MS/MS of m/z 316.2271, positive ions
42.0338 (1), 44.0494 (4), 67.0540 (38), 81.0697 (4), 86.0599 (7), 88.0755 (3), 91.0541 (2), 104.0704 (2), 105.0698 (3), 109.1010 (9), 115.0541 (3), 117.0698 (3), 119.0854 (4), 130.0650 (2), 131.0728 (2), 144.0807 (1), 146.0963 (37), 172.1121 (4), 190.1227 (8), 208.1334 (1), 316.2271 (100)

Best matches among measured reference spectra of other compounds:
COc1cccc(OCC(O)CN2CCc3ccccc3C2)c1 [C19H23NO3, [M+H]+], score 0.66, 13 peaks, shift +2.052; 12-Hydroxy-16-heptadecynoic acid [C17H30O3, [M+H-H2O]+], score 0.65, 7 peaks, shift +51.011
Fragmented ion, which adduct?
[M+H]+
Formulas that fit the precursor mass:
C20H29NO2 (0.0 ppm), C10H27F2N7O2 (+1.2 ppm), C13H26FN7O (+4.9 ppm); 7 CHNOPSFCl formulas within 5 ppm
Which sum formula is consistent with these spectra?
C20H29NO2
Any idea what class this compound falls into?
Tetrahydroisoquinolines
Output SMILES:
OC(COCC1CC2CCC1C2)CN1CCc2ccccc2C1
Which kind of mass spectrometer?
Orbitrap ID-X, MSn scans merged into one pseudo-MS2
Collision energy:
merged NCE 20/40/45/60
